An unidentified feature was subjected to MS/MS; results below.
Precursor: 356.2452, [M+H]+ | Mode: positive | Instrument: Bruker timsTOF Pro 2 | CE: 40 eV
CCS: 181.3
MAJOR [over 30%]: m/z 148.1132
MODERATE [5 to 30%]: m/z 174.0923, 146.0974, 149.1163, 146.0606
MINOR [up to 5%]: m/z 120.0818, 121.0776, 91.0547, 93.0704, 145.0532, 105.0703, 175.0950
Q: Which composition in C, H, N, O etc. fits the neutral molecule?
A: C20H29N5O
Q: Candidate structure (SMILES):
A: CCN(Cc1ccc(CN(C)C)cc1)C(=O)NC1CCc2[nH]ncc2C1
